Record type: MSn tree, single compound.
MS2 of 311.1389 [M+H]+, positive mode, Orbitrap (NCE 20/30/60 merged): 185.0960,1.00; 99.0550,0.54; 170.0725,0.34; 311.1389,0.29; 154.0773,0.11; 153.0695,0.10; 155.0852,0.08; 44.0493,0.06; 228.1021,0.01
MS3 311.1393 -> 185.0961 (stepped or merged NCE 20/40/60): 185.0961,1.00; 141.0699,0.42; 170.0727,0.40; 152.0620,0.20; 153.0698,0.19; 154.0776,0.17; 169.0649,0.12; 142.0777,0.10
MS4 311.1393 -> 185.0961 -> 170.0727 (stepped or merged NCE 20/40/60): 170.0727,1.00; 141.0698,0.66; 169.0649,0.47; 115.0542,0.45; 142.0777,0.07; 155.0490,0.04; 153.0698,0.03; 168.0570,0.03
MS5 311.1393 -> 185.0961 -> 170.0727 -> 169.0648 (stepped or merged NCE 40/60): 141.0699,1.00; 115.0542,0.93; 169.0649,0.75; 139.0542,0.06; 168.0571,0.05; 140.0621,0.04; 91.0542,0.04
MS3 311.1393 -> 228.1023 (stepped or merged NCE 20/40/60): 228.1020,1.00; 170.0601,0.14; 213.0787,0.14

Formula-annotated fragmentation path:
C18H19N2O3+ -(C5H6N2O2)-> C13H13O+ -(CH3)-> C12H10O+ -(H)-> C12H9O+
C18H19N2O3+ -(C4H5NO)-> C14H14NO2+
Give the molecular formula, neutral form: C18H18N2O3
In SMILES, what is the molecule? COc1ccc2cc(C(C)C(=O)Nc3cc(C)on3)ccc2c1
